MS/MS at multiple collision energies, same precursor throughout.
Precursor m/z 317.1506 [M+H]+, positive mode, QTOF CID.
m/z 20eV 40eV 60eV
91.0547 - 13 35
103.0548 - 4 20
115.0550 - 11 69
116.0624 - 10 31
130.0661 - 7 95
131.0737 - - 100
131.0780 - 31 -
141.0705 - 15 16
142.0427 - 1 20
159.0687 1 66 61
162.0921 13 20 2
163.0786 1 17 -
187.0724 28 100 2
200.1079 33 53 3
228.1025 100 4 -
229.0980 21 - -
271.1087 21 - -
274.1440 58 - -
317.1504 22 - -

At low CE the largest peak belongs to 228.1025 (C14H14NO2+); by high CE, 131.0737 (C9H9N+) is largest.
Formula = C17H20N2O4
Smiles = C=CCOc1ccc(C2NC(=O)NC(C)=C2C(=O)OCC)cc1
